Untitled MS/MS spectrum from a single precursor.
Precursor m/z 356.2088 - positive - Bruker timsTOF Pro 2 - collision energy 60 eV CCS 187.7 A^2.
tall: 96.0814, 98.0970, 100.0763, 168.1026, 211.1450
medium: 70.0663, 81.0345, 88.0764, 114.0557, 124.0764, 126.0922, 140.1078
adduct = [M+H]+
formula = C19H25N5O2
smiles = O=C(C1CCCN(Cc2ncnn2-c2ccccc2)C1)N1CCOCC1
